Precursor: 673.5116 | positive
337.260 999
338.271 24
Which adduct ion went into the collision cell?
[2M+H]+
Formula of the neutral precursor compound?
C18H32N4O2
Give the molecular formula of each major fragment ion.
337.260 C18H33N4O2+
Instrument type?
Bruker timsTOF Pro 2
Energy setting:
20 eV
CCS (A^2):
267.7
